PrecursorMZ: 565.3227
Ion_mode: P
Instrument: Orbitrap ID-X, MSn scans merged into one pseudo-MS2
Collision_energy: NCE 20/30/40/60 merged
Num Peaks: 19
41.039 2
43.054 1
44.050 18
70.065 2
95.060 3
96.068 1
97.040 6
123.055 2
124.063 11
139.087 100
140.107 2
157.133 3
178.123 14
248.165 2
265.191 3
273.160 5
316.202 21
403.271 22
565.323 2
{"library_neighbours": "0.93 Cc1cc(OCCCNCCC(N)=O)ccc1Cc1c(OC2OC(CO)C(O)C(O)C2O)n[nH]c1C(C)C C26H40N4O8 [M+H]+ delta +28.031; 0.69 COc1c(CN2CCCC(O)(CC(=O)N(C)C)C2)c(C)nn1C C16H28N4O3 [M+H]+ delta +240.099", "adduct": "[M+H]+", "candidate_formulas": "C28H44N4O8 (-0.9 ppm), C19H46FN8O8P (-1.1 ppm), C32H41F5N2O (+2.7 ppm); 139 CHNOPSFCl formulas within 5 ppm", "formula": "C28H44N4O8", "precursor_ion": "C28H45N4O8+", "fragments": "403.271 C22H35N4O3+; 316.202 C18H26N3O2+; 178.123 C11H16NO+; 139.087 C7H11N2O+; 44.050 C2H6N+", "smiles": "CC(C)(CNCCCOc1ccc(Cc2c(OC3OC(CO)C(O)C(O)C3O)n[nH]c2C(C)C)c(C)c1)C(N)=O", "name": "Mizagliflozin"}
